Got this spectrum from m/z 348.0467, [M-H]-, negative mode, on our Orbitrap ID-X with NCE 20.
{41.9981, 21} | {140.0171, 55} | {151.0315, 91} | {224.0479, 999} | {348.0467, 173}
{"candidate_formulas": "C17H16ClNO3S (+0.1 ppm), C11H17ClN5O2PS (+3.1 ppm), C10H19Cl2FN3O3P (+4.2 ppm); 50 CHNOPSFCl formulas within 5 ppm", "formula": "C17H16ClNO3S", "diagnostic_ions": "41.9981 = cyanate", "smiles": "O=C(O)C1CN(C(=O)Cc2ccsc2)CC1c1ccc(Cl)cc1", "name": "(3S,4R)-4-(4-chlorophenyl)-1-[2-(thiophen-3-yl)acetyl]pyrrolidine-3-carboxylic acid"}
